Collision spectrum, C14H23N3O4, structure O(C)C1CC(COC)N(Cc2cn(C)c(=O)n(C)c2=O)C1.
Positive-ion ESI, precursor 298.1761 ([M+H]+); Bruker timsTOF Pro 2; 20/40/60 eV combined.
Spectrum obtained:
strong (>30%): 96.0448 [C5H6NO+] 153.0665 [C7H9N2O2+] 298.1771 [C14H24N3O4+]
medium (5-30%): 144.1024 [C7H14NO2+]
CCS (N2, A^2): 167.1
